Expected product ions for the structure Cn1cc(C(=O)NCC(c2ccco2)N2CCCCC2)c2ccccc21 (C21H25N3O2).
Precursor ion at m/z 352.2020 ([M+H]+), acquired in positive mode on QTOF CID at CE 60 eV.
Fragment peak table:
[77.0388,34] [C6H5+],[103.0544,85],[128.0499,24] [C9H6N+],[130.0655,304] [C9H8N+],[158.0608,999] [C10H8NO+]
CCS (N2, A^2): 188.1
